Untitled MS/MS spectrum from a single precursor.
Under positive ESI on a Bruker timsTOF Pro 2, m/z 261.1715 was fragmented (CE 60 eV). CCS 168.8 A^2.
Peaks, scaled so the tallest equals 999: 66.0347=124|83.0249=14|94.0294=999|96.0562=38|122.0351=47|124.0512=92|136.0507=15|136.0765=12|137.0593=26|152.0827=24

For [M+H]+ the neutral molecule weighs 261.1715 - 1.0073 = 260.1642.
Got 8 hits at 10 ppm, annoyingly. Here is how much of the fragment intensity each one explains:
C14H20N4O +2.0 ppm, 100%
C11H21FN4O2 -2.4 ppm, 13%
C7H17FN10 +7.9 ppm, 12%
Formula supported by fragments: C14H20N4O, +2.0 ppm, RDBE 7.
Fragment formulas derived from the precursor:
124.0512 C5H6N3O+, loss of C9H15N
122.0351 C5H4N3O+, loss of C9H17N
96.0562 C4H6N3+, loss of C10H15NO
94.0294 C5H4NO+, loss of C9H17N3
66.0347 C4H4N+, loss of C10H17N3O
Assign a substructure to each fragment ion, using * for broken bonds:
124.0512 *C(=O)Nc1cc(*)nn1C
122.0351 *C(=O)Nc1cc(*)nn1C
96.0562 *Nc1cc(*)nn1C
94.0294 *C(=O)c1cccn1*
This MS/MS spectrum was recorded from CCc1cc(NC(=O)c2cccn2C(C)C)n(C)n1, which has the formula C14H20N4O.
